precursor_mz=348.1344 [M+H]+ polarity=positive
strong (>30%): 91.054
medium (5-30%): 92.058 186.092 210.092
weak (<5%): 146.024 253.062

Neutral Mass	347.1270
Formula	C20H17N3O3
Smiles	NC(=O)c1ccccc1NC(=O)c1ccc(OCc2ccccc2)nc1
Instrument	Bruker timsTOF Pro 2
Collision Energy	40 eV
Ccs	187.5
